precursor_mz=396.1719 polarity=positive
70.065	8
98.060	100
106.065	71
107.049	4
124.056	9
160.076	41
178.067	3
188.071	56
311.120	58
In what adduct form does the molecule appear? [M+H]+
Molecular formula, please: C22H22FN3O3
Major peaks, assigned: 311.120 C18H16FN2O2+, 188.071 C11H10NO2+, 160.076 C10H10NO+, 106.065 C7H8N+, 98.060 C5H8NO+
Equivalents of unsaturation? 13
Proposed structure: O=C(Nc1ccc(CN2CCCC2=O)cc1)C1CC(=O)N(c2ccccc2F)C1
MS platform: Orbitrap ID-X
Energy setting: NCE 30%
